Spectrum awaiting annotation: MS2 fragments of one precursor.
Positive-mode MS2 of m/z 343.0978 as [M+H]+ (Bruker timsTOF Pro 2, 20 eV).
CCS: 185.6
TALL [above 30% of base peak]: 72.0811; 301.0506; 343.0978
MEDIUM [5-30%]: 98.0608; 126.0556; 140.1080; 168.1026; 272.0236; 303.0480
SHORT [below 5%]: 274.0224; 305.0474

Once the [M+H]+ adduct is accounted for, M = 343.0978 - 1.0073 = 342.0905 Da.
formula_candidates=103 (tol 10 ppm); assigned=C16H20Cl2N2O2; error=+1.0 ppm; rdbe=7
Annotated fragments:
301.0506 C13H15Cl2N2O2+, loss of propene (C3H6)
168.1026 C9H14NO2+, loss of C7H7Cl2N
140.1080 C8H14NO+, loss of C8H7Cl2NO
98.0608 C5H8NO+, loss of C11H13Cl2NO
72.0811 C4H10N+, loss of C12H11Cl2NO2
Here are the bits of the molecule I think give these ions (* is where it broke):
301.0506 *N1CC(C(=O)Nc2cc(Cl)c(C)c(Cl)c2)CCC1=O
168.1026 *C(=O)C1CCC(=O)N(C(C)C)C1
140.1080 *C1CCC(=O)N(C(C)C)C1
72.0811 *CN(*)C(C)C
Identified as Cc1c(Cl)cc(NC(=O)C2CCC(=O)N(C(C)C)C2)cc1Cl (molecular formula C16H20Cl2N2O2).
